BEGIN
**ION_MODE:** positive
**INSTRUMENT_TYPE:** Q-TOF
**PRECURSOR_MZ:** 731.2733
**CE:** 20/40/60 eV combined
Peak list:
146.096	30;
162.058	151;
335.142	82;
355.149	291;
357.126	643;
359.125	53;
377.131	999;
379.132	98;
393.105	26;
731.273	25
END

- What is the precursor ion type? [2M+Na]+
- Molecular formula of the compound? C17H23FN2O3S
- Annotated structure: CS(=O)(=O)N1CCCCC1C(=O)N1CCC(F)(c2ccccc2)C1
- Name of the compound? 2-(3-fluoro-3-phenylpyrrolidine-1-carbonyl)-1-methanesulfonylpiperidine
